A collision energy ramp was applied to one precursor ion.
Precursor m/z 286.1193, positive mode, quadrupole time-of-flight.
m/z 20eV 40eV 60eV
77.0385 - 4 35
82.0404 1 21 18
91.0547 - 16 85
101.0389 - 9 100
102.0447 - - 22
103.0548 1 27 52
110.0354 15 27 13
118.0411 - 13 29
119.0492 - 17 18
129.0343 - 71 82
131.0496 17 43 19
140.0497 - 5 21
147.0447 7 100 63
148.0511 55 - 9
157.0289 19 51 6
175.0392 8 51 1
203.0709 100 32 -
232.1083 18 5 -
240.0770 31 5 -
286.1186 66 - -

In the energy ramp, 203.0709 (C12H11O3+) starts as the base peak and 101.0389 (C8H5+) ends as it.
- Precursor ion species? [M+H]+
- Formula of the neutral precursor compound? C15H15N3O3
- Tentative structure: CCOc1cccc2c1OCC(C(=O)Nc1cn[nH]c1)=C2
